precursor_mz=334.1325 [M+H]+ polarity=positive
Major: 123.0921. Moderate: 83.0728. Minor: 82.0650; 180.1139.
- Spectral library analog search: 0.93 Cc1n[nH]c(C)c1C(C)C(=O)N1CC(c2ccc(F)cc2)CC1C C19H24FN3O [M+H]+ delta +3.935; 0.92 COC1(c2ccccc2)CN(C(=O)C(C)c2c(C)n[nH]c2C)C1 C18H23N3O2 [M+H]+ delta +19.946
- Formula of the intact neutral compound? C17H20ClN3O2
- Which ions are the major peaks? 180.1139 C9H14N3O+, 123.0921 C7H11N2+, 83.0728 C5H9N+
- Structural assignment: Cc1n[nH]c(C)c1C(C)C(=O)N1CC(Oc2ccccc2Cl)C1
- Which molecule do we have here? 1-[3-(2-chlorophenoxy)azetidin-1-yl]-2-(3,5-dimethyl-1H-pyrazol-4-yl)propan-1-one
- Which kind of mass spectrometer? Bruker timsTOF Pro 2
- Collision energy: 40 eV
- Collision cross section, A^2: 182.2
